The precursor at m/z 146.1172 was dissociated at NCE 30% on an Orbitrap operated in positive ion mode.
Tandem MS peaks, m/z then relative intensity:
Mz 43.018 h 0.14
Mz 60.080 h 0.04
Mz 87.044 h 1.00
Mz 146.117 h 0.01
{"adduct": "[M]+", "formula": "C7H16NO2+", "precursor_ion": "C7H16NO2+", "class": "Organonitrogen compounds / Quaternary ammonium salts", "name": "acetylcholine", "smiles": "CC(=O)OCC[N+](C)(C)C"}
